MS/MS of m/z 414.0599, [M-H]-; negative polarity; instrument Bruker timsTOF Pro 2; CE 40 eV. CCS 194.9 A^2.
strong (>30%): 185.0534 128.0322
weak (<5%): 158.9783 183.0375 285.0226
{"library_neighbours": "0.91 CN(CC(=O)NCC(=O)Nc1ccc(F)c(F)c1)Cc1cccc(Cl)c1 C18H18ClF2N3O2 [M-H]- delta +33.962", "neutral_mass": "415.0666", "formula": "C18H17Cl2F2N3O2", "fragments": "185.0534 C8H7F2N2O-, 128.0322 C6H4F2N-", "groups": "amide; tertiary amine; benzene ring; aryl fluoride; aryl chloride", "smiles": "CN(CC(=O)NCC(=O)Nc1ccc(F)c(F)c1)Cc1ccc(Cl)c(Cl)c1"}
